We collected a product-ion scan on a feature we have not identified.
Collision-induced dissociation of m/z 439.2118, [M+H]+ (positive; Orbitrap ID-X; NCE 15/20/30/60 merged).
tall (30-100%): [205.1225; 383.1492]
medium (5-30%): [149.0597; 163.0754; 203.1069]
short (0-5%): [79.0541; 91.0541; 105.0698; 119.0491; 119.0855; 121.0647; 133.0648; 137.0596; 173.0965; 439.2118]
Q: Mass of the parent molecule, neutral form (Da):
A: 438.2042
Q: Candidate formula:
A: C26H30O6
Q: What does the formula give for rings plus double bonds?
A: 12
Q: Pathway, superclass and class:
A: Shikimates and Phenylpropanoids > Isoflavonoids > Isoflavanones
Q: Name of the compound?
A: Tomentosanol A
Q: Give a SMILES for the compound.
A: C=CC(C)(C)c1cc(C2COc3cc(O)c(CC=C(C)C)c(O)c3C2=O)c(OC)cc1O
Q: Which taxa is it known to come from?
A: Sophora tonkinensis, Sophora tomentosa
